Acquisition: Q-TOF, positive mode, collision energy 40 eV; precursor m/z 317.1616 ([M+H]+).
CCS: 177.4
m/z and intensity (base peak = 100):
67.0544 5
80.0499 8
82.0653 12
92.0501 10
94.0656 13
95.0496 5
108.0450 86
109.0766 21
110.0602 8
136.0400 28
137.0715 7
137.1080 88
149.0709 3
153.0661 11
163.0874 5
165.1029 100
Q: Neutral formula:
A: C16H20N4O3
Q: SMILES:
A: CCc1n[nH]c(=O)c(CNC(=O)c2cc(C)cc(O)n2)c1CC
Q: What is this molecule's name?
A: N-[(5,6-diethyl-3-oxo-2,3-dihydropyridazin-4-yl)methyl]-6-hydroxy-4-methylpyridine-2-carboxamide
